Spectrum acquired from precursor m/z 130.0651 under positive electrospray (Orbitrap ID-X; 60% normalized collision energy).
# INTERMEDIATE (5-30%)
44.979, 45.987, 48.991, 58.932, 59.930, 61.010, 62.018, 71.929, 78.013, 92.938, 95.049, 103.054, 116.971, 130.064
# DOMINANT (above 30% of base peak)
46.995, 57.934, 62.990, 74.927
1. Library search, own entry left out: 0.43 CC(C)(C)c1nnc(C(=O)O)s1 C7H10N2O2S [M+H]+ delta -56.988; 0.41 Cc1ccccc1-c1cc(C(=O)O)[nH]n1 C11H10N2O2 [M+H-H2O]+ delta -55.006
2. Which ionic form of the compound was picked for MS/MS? [M+H-2H2O]+
3. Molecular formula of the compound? C9H11NO2
4. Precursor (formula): C9H8N+
